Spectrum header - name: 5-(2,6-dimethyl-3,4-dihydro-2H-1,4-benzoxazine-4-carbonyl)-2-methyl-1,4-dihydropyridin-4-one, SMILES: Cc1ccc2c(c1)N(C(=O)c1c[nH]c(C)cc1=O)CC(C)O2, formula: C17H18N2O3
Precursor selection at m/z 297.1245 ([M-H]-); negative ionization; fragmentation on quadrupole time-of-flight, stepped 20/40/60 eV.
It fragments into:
+++ >30% at m/z 121.053 [C7H7NO-] 162.092 [C10H12NO-] 297.125 [C17H17N2O3-].
++ 5-30% at m/z 108.046 [C6H6NO-].
+ <5% at m/z 164.071 [C9H10NO2-] 253.135 [C16H17N2O-].
Ion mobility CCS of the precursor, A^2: 173.0
